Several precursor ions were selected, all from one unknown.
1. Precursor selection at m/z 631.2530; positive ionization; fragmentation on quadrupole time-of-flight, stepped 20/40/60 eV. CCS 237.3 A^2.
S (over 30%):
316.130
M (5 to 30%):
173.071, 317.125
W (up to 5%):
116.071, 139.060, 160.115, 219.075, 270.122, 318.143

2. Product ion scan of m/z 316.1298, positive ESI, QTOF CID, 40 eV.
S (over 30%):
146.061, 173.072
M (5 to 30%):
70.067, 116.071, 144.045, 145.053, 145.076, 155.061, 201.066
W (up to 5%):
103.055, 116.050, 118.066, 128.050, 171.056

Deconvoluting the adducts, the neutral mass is 315.1229 from 631.2530 as [2M+H]+; 315.1225 from 316.1298 as [M+H]+.
Question: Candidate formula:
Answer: C16H17N3O4
Question: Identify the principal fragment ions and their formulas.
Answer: from the [M+H]+ precursor, 201.066 C11H9N2O2+; 173.072 C10H9N2O+; 155.061 C10H7N2+; 145.076 C9H9N2+; 116.071 C5H10NO2+
Question: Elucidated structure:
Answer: Cn1nc(CC(=O)N2CCCC2C(=O)O)c2ccccc2c1=O
